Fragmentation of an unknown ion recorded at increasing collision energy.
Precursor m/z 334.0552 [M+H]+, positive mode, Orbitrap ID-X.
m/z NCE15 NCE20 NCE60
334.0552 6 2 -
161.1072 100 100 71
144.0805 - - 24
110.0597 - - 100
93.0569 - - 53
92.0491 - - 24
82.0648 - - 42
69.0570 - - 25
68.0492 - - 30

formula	C15H16BrN3O
smiles	Brc1cnccc1OC1CCN(Cc2ccccn2)C1
